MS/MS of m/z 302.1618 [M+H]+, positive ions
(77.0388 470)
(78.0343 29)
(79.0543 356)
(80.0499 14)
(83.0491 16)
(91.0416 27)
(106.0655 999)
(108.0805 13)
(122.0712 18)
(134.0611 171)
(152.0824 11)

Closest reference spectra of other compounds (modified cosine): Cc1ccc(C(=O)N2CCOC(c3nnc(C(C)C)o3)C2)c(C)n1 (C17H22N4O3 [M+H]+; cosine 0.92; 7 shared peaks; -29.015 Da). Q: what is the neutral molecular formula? C15H19N5O2. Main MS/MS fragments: 134.0611 C8H8NO+, 106.0655 C7H8N+, 77.0388 C6H5+. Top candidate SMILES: Cc1ccc(C(=O)NCC2CCOC2c2ncn[nH]2)c(C)n1. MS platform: Bruker timsTOF Pro 2. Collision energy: 60 eV. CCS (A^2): 174.1.
